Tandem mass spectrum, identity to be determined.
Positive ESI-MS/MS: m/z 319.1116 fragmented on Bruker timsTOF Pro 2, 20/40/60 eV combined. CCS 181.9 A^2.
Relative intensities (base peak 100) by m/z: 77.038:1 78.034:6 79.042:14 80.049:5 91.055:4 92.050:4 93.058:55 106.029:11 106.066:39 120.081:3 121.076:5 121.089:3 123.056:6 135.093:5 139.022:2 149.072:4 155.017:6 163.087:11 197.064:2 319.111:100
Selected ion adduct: [M+H]+. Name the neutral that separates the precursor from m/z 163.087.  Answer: C7H8O2S. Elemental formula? C16H18N2O3S. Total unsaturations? 9. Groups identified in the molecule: amide; sulfone; benzene ring; pyridine. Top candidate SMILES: S(=O)(=O)(CC(C)NC(=O)c1ccncc1)c1ccc(C)cc1. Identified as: N-[1-(4-methylbenzenesulfonyl)propan-2-yl]pyridine-4-carboxamide.
